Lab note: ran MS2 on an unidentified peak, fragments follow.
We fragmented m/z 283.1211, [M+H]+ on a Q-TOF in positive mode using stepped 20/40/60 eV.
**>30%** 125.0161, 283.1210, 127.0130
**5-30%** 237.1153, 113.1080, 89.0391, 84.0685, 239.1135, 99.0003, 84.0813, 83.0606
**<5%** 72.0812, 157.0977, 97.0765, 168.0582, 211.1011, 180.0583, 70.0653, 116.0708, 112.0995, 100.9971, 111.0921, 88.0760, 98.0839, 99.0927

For [M+H]+ the neutral molecule weighs 283.1211 - 1.0073 = 282.1138.
Mass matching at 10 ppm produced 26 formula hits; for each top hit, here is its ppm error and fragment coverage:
C9H16F2N4O4 -0.5 ppm, 76%
C14H19ClN2O2 +1.1 ppm, 82%
C10H20FN2O4P -2.3 ppm, 76%
C11H20ClFN2O3 -2.9 ppm, 71%
C7H16ClFN8O +6.6 ppm, 67%
C14H19ClN2O2 is favoured by the fragmentation data (+1.1 ppm; RDBE 6).
Breaking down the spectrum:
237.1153 C13H18ClN2+, loss of formic acid (or H2O + CO) (CH2O2)
125.0161 C7H6Cl+, loss of C7H14N2O2; chlorobenzyl
113.1080 C6H13N2+, loss of C8H7ClO2
89.0391 C7H5+, loss of C7H15ClN2O2
84.0813 C5H10N+, loss of C9H10ClNO2
84.0685 C4H8N2+, loss of C10H12ClO2
83.0606 C4H7N2+, loss of C10H13ClO2
Q: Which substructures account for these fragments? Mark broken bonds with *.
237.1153 *C(C)N1CCN(Cc2cccc(Cl)c2)CC1
125.0161 *Cc1cccc(Cl)c1
113.1080 *C(C)N1CCN(*)CC1
89.0391 *Cc1cccc(*)c1
Result: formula C14H19ClN2O2, SMILES CC(C(=O)O)N1CCN(Cc2cccc(Cl)c2)CC1
